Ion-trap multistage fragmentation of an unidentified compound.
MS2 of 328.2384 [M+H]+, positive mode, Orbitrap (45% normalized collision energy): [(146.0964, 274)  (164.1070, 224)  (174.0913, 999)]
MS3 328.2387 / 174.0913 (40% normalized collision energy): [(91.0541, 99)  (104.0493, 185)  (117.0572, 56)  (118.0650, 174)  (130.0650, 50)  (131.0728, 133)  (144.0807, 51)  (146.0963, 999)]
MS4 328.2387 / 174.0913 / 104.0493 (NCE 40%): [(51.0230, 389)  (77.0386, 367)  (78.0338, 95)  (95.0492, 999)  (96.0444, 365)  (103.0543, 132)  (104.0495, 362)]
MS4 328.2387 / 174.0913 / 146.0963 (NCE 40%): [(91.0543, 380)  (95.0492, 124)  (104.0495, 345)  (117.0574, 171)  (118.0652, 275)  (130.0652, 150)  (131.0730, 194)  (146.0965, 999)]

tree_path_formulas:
C20H30N3O+, minus C9H18N2 gives C11H12NO+, minus C4H6O gives C7H6N+
C20H30N3O+, minus C9H18N2 gives C11H12NO+, minus CO gives C10H12N+
Formula	C20H29N3O
Smiles	O=C(c1cccc(N2CCCC2)c1)N1CCCC(C2CCNC2)C1
